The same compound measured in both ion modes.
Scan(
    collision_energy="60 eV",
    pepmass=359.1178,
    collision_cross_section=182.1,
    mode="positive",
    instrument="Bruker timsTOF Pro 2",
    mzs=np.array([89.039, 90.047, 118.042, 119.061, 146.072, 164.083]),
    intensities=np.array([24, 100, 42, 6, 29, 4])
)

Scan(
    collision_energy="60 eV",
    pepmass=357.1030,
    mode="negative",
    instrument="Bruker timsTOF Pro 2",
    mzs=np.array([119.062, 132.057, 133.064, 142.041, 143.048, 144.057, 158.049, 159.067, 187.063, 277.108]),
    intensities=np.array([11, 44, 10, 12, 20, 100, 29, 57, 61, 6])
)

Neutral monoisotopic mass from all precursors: 358.1105 from 359.1178 as [M+H]+, 358.1103 from 357.1030 as [M-H]-.
1. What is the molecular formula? C17H18N4O3S
2. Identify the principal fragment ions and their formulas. from the [M-H]- precursor, 187.063 C9H7N4O-; 159.067 C8H7N4-; 144.057 C8H6N3-; 142.041 C8H4N3-; 132.057 C7H6N3-
3. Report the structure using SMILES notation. Cc1[nH]c2ncnc(NC(=O)c3cccc(CS(C)(=O)=O)c3)c2c1C
4. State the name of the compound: N-{5,6-dimethyl-7H-pyrrolo[2,3-d]pyrimidin-4-yl}-3-(methanesulfonylmethyl)benzamide
